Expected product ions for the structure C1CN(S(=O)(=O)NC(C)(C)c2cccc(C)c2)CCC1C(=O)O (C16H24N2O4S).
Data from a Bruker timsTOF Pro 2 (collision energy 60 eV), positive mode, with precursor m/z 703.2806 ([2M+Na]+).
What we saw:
+++ [>30%]: [231.0415]
++ [5-30%]: [133.1015, 152.0686]
Collision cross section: 251.0
